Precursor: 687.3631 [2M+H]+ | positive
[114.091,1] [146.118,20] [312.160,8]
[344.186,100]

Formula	C20H25NO4
Rdbe	9
Smiles	COCC1CC(OC)CN1C(=O)Cc1cccc2ccc(OC)cc12
Instrument	Bruker timsTOF Pro 2
Collision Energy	40 eV
Ccs	250.1
